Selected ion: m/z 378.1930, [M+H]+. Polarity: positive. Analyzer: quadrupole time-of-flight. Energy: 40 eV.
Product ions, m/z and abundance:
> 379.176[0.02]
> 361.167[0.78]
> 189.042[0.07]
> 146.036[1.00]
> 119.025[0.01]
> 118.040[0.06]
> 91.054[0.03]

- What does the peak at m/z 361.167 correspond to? C21H21N4O2+
- What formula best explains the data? C21H23N5O2
- Unsaturation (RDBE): 13
- Functional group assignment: amide; benzene ring; pyrazole; pyrimidine
- Predicted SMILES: NC(=O)c1cnn2c(C(=O)NCC3(Cc4ccccc4)CCCC3)ccnc12
